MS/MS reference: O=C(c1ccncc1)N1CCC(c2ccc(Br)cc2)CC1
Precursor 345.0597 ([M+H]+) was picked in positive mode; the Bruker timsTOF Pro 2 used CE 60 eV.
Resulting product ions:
above 30% of base peak: 80.050 [C5H6N+] | 5-30%: 78.034 [C5H4N+]; 79.042 [C5H5N+]; 93.058 [C6H7N+]; 94.065 [C6H8N+]; 106.066; 116.062 [C9H8+]; 129.070 [C10H9+]; 168.965 [C7H6Br+] | below 5%: 95.061 [C5H7N2+]; 96.045 [C5H6NO+]; 107.061 [C6H7N2+]; 108.045 [C6H6NO+]; 115.055 [C9H7+]; 123.055 [C6H7N2O+]
